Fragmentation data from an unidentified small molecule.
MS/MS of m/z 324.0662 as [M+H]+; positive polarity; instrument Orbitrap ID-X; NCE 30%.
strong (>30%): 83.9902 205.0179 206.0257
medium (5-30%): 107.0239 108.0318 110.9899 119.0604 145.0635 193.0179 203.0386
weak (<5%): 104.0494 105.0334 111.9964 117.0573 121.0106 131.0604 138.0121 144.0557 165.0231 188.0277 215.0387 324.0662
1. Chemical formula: C14H9N7OS
2. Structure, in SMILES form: c1coc(-c2nn3c(Cn4nnc5ccccc54)nnc3s2)c1
